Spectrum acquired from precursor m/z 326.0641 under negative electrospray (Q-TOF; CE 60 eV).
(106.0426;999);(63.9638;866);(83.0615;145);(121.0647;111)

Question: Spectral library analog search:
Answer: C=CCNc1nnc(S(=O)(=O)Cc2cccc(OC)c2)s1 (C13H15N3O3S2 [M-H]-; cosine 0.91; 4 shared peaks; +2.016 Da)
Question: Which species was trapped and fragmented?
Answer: [M-H]-
Question: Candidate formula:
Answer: C13H17N3O3S2
Question: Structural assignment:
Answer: CCCNc1nnc(S(=O)(=O)Cc2cccc(OC)c2)s1
